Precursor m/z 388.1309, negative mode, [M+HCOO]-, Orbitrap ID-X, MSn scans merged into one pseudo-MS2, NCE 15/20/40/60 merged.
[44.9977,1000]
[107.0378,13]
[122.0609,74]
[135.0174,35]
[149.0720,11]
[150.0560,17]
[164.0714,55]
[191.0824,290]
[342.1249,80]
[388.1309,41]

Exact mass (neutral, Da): 343.1332. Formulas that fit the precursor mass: C16H20F3N3S (-0.9 ppm), C18H18FN3O3 (-1.5 ppm), C13H18F5N3O2 (+2.3 ppm), C10H20ClF2N7O2 (-2.4 ppm), C15H19F2N3O4 (-4.9 ppm); 32 CHNOPSFCl formulas within 5 ppm. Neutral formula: C18H18FN3O3. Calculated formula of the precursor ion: C19H19FN3O5-. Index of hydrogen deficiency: 11. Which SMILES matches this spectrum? c1(CNC(=O)NCc2ccc(F)cc2)ccc(-c2c(C)noc2C)o1.
